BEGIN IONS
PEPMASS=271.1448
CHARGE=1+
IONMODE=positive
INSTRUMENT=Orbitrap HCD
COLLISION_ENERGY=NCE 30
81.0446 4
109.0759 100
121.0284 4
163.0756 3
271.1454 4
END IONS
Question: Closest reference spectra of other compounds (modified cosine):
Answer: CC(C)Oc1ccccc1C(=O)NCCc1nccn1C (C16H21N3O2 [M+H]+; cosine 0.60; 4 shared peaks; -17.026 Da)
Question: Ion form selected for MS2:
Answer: [M+H]+
Question: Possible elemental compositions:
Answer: C11H21F3N2S (-0.9 ppm), C13H19FN2O3 (-1.7 ppm), C16H18N2O2 (+2.6 ppm); 11 CHNOPSFCl formulas within 5 ppm
Question: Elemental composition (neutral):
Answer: C16H18N2O2
Question: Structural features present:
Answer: ketone; benzene ring; imidazole
Question: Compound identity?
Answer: ciproxifan
Question: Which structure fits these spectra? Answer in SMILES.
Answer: c1cc(OCCCc2cnc[nH]2)ccc1C(=O)C1CC1
